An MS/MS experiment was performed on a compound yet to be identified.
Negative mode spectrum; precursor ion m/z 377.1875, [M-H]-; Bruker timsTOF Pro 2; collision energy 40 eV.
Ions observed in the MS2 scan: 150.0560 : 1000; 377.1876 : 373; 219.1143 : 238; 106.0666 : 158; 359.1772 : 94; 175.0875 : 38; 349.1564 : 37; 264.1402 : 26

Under [M-H]-, neutral M equals 377.1875 + 1.0073 = 378.1948 Da.
Q: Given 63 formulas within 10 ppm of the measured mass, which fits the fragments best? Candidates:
C23H26N2O3 +1.1 ppm, 100%
C13H24F2N8O3 +2.2 ppm, 100%
C17H27N6O2P +3.9 ppm, 100%
C16H23FN8O2 +5.2 ppm, 100%
Equal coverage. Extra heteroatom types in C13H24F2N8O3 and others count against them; C23H26N2O3 stands (+1.1 ppm, RDBE 12).
Consistent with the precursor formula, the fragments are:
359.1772 C23H23N2O2-, loss of water (H2O)
349.1564 C21H21N2O3-, loss of ethylene (C2H4)
219.1143 C12H15N2O2-, loss of C11H10O
175.0875 C10H11N2O-, loss of C13H14O2
106.0666 C7H8N-, loss of C16H17NO3
Formula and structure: C23H26N2O3; Cc1c(NC(=O)C2(Cc3ccccc3)CC2)cccc1C(=O)N1CCOCC1
